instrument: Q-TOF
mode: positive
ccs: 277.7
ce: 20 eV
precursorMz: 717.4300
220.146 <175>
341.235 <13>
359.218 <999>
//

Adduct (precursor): [2M+H]+. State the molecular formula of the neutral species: C18H26N6O2. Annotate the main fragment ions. 359.218 C18H27N6O2+; 220.146 C12H18N3O+. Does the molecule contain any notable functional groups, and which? amide; lactam; pyrazole. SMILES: n1cc(C2C(CNC(=O)c3n[nH]c(C)c3C)CCC(=O)N2CC)cn1C.
